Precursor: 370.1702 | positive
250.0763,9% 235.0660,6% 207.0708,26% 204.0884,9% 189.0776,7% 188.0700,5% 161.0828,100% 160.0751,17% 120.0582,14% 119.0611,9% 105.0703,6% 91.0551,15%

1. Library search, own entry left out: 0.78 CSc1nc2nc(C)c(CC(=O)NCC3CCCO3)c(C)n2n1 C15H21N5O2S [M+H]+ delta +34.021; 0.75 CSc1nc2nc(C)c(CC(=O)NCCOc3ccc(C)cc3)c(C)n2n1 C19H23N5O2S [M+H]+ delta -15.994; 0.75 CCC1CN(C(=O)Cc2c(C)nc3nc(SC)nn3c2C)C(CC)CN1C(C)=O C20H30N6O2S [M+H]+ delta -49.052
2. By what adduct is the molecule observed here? [M+H]+
3. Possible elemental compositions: C19H23N5OS (+1.6 ppm), C15H23N5O6 (-5.2 ppm), C15H26ClF6N (-7.8 ppm), C15H25F2NO7 (+8.2 ppm), C14H21ClFN9 (+10.0 ppm); 63 CHNOPSFCl formulas within 10 ppm
4. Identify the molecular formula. C19H23N5OS
5. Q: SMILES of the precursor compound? CSc1nc2nc(C)c(CC(=O)NCC(C)c3ccccc3)c(C)n2n1
6. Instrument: Bruker timsTOF Pro 2
7. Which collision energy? 60 eV
8. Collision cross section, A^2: 191.2
